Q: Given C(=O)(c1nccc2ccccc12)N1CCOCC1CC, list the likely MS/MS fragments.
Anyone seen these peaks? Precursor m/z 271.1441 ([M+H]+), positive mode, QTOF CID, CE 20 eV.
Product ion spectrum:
Peak m/z   Intensity  annotation
271.1445   999        C16H19N2O2+
217.0979   50         C12H13N2O2+
199.0873   194        C12H11N2O+
174.0557   56
156.0452   249        C10H6NO+
128.0498   463        C9H6N+
